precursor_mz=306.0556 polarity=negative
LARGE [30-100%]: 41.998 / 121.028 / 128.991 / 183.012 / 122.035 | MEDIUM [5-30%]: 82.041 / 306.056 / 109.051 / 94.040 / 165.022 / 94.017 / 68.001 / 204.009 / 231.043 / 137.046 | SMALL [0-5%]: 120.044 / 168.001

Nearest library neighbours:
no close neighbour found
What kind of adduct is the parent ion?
[M-H]-
Formula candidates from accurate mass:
C13H11ClFN5O (-2.4 ppm), C8H20Cl2N3O3P (+3.1 ppm), C10H11F2N3O6 (+4.2 ppm), C11H18NO5PS (-4.7 ppm); 34 CHNOPSFCl formulas within 5 ppm
Identify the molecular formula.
C13H11ClFN5O
What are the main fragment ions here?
183.012 C8H5ClFN2-; 128.991 C6H3ClF-; 82.041 C3H4N3-
Functional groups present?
benzene ring; aryl fluoride; aryl chloride
Translate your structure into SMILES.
c1(Cc2noc(CCc3ncn[nH]3)n2)c(F)cccc1Cl
Instrument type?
Orbitrap ID-X
Which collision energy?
NCE 30
